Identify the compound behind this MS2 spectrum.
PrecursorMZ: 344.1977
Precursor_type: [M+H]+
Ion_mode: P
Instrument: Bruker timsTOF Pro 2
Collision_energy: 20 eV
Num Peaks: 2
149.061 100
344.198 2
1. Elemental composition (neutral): C19H25N3O3
2. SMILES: CC(C)n1nccc1C1OCCC1NCc1ccc2c(c1)OCCO2
